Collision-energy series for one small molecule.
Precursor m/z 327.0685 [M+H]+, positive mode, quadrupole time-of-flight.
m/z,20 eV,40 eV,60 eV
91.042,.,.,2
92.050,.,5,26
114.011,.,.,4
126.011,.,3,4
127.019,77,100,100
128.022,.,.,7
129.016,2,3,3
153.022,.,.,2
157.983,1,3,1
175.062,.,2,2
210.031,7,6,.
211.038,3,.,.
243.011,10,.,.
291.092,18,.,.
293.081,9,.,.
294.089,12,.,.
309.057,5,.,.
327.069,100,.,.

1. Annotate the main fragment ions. 291.092 C13H15N4O2S+, 92.050 C6H6N+
2. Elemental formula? C13H15ClN4O2S
3. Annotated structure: O=c1[nH]nc(SCc2ccncc2Cl)n1CC1CCCO1
